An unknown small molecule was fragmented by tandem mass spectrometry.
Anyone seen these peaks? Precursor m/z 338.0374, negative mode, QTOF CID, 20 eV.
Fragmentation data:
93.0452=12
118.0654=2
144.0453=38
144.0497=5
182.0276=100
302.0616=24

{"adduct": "[M+Cl]-", "neutral_mass": "303.0678", "precursor_ion": "C14H13ClN3O3S-", "fragments": "302.0616 C14H12N3O3S-, 182.0276 C8H8NO2S-, 144.0453 C9H6NO-", "formula": "C14H13N3O3S", "rdbe": "10", "groups": "urea; benzene ring; pyridine", "smiles": "c1(NC(=O)NC2CS(=O)(=O)c3ccccc32)ccncc1"}
